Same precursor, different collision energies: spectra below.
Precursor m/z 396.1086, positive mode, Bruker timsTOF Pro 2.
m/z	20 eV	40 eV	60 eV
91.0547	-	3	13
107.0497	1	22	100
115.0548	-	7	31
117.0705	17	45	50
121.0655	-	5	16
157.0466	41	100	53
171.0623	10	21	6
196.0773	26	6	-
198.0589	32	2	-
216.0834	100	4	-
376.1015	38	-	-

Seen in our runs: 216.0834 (C10H12F2NO2+) tops the low-energy scan, 107.0497 (C7H7O+) tops the high-energy scan.
{"adduct": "[M+H]+", "fragments": "376.1015 C19H19FNO4S+, 216.0834 C10H12F2NO2+, 196.0773 C10H11FNO2+, 171.0623 C9H9F2O+, 157.0466 C8H7F2O+, 115.0548 C9H7+, 107.0497 C7H7O+, 91.0547 C7H7+", "formula": "C19H19F2NO4S", "smiles": "O=C(CCc1ccc(OC(F)F)cc1)NC1CS(=O)(=O)Cc2ccccc21"}
